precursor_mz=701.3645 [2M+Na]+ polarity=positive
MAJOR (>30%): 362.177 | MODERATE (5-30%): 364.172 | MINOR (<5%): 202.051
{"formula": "C18H29NO3S", "smiles": "Cc1ccccc1C(CC(C)C)NS(=O)(=O)CC1CCOCC1", "instrument": "Bruker timsTOF Pro 2", "collision_energy": "40 eV", "ccs": "263.2"}
